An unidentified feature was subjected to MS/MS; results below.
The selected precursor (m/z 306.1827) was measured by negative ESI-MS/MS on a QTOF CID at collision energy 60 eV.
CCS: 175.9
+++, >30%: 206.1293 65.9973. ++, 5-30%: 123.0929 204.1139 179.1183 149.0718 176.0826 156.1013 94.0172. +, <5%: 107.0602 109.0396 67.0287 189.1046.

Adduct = [M-H]-
Formula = C16H25N3O3
Smiles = CC(C)(C)n1cc(C(=O)N2CCCC(CCC(=O)O)C2)cn1
